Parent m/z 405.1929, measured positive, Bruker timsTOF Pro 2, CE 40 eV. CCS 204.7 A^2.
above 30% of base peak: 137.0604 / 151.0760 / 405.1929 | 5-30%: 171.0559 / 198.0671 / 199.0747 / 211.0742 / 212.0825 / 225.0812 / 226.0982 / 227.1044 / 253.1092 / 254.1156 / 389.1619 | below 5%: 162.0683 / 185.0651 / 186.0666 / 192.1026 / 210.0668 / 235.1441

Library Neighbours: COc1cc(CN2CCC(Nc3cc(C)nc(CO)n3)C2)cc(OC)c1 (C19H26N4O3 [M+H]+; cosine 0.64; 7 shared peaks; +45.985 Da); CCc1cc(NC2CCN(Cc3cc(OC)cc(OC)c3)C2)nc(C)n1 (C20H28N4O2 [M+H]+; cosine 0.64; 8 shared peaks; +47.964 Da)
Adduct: [M+H]+
Formula: C23H24N4O3
Precursor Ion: C23H25N4O3+
Fragments: 389.1619 C22H21N4O3+, 253.1092 C14H13N4O+, 226.0982 C13H12N3O+, 212.0825 C12H10N3O+, 198.0671 C11H8N3O+, 171.0559 C10H7N2O+, 151.0760 C9H11O2+, 137.0604 C8H9O2+
Smiles: COc1ccc(CN2CCN(c3ncnc4c3oc3ccccc34)CC2)cc1OC
